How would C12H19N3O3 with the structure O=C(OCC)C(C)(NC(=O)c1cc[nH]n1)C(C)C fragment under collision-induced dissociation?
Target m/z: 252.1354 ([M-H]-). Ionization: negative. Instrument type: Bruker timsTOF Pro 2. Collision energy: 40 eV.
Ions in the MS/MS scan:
30-100%: 163.0387, 92.0258 | 5-30%: 93.0467, 162.1028, 134.0358, 178.1008, 162.0293 | 0-5%: 67.0306, 94.0166, 93.0332, 65.0144
CCS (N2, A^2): 161.6
